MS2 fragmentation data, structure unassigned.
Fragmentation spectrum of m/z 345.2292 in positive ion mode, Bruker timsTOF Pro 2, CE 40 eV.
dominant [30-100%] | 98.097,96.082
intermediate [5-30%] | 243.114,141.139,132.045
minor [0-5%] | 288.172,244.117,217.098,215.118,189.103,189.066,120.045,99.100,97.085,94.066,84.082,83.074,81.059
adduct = [M+H]+
neutral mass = 344.2212
precursor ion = C19H29N4O2+
formula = C19H28N4O2
groups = amide; tertiary amine; benzene ring; pyrrolidine
smiles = CN(C)CC1CCN(CC(=O)Nc2ccccc2C(=O)NC2CC2)C1
